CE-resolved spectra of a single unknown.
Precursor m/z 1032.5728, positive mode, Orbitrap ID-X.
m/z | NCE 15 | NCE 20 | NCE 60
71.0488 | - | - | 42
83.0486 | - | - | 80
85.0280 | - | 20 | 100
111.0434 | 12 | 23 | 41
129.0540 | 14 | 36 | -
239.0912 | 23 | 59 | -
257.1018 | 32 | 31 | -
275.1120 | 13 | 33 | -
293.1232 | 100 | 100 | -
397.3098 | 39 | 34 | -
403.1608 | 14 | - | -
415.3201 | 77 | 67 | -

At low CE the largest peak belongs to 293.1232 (C12H21O8+); by high CE, 85.0280 (C4H5O2+) is largest.
Question: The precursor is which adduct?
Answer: [M+NH4]+
Question: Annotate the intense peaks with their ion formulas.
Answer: 415.3201 C27H43O3+, 397.3098 C27H41O2+, 293.1232 C12H21O8+, 275.1120 C12H19O7+, 257.1018 C12H17O6+, 129.0540 C6H9O3+, 111.0434 C6H7O2+, 85.0280 C4H5O2+
Question: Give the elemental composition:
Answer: C51H82O20
Question: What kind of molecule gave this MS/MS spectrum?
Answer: Steroids and steroid derivatives
Question: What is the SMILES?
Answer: C1CC(C)COC12OC1CC3C4CC=C5CC(OC6OC(CO)C(OC7OC(C)C(OC8OC(C)C(O)C(O)C8O)C(O)C7O)C(O)C6OC6OC(C)C(O)C(O)C6O)CCC5(C)C4CCC3(C)C1C2C
Question: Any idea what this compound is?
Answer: Formosanin C
Question: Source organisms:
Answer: Paris polyphylla, Trachycarpus wagnerianus and others
